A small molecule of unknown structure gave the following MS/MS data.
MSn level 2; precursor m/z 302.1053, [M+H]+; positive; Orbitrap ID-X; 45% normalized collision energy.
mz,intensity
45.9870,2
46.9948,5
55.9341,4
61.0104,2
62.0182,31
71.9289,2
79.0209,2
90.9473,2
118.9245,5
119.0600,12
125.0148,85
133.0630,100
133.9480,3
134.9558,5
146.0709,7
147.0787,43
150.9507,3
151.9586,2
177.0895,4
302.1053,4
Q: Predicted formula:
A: C16H16ClN3O
Q: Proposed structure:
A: OCCNc1nc2ccccc2n1Cc1cccc(Cl)c1
